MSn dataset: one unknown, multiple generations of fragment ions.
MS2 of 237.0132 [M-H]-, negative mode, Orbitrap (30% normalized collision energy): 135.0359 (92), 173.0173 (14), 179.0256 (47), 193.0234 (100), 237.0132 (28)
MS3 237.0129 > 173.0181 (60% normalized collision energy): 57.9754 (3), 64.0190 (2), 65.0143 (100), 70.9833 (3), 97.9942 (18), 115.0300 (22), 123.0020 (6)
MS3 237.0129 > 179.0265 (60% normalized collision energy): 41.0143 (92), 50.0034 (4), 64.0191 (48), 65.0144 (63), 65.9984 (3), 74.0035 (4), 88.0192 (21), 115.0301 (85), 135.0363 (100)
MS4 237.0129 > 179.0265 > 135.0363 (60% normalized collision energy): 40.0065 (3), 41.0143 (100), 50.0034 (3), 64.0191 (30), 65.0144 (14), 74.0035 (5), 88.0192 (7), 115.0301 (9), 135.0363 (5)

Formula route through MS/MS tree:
C10H6FN2O2S- -(CHFO2)-> C9H5N2S-
C10H6FN2O2S- -(C2H2S)-> C8H4FN2O2- -(CO2)-> C7H4FN2-
- Neutral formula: C10H7FN2O2S
- Structural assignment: O=C(O)c1ccc(Nc2nccs2)cc1F
- Proper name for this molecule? 2-fluoro-4-[(1,3-thiazol-2-yl)amino]benzoic acid
